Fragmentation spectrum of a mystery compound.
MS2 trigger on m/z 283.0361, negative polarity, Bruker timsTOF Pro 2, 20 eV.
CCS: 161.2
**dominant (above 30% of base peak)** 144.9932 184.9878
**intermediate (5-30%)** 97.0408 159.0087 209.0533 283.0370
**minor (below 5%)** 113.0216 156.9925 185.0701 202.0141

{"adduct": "[M-H]-", "neutral_mass": "284.0431", "precursor_ion": "C12H9F2N2O2S-", "fragments": "184.9878 C8H3F2OS-; 159.0087 C7H5F2S-; 144.9932 C6H3F2S-", "formula": "C12H10F2N2O2S", "rdbe": "8", "groups": "amide, thioether, benzene ring, aryl fluoride", "smiles": "Cc1cc(NC(=O)CSc2ccc(F)c(F)c2)on1"}
